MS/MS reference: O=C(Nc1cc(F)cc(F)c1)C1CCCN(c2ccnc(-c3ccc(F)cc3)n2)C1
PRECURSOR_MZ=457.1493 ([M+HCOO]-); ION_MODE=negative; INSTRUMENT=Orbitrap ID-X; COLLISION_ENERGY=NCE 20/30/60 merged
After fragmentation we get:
(128.0314 100.0) C6H4F2N-, (187.0675 4.9) C11H8FN2-, (188.0627 4.0) C10H7FN3-, (214.0787 62.9) C12H9FN3-, (270.1040 4.7), (411.1439 66.0) C22H18F3N4O-
